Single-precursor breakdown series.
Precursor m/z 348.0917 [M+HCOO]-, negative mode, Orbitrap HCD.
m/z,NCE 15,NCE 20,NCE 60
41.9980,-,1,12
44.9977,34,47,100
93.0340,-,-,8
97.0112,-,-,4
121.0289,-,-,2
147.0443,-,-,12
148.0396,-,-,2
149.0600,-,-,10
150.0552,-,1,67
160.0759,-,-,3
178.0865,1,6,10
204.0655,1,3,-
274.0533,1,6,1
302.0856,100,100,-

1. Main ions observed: 302.0856 C16H16NO3S-; 178.0865 C10H12NO2-; 150.0552 C8H8NO2-; 147.0443 C9H7O2-; 41.9980 CNO-
2. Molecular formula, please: C16H17NO3S
3. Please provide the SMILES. O=C(Cc1cccs1)NCC1(O)CCOc2ccccc21
